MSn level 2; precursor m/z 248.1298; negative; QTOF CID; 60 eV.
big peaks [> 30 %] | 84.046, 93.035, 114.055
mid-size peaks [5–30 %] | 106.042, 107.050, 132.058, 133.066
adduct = [M-H]-
candidate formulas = C14H19NO3 (+2.3 ppm), C12H21F2NS (+3.2 ppm), C8H20N5O2P (+6.5 ppm); 8 CHNOPSFCl formulas within 10 ppm
formula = C14H19NO3
smiles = CC(Cc1ccc(O)cc1)NC(=O)C1CCOC1
